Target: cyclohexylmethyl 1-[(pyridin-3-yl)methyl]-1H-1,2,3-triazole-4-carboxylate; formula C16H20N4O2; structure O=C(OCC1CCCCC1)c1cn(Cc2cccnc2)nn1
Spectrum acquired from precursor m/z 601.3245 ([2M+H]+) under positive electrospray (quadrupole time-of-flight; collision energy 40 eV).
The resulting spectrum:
+++, >30%: 93.0576 / 205.0729 / 301.1670 | ++, 5-30%: 92.0499 / 97.1014 / 177.0660 / 187.0620
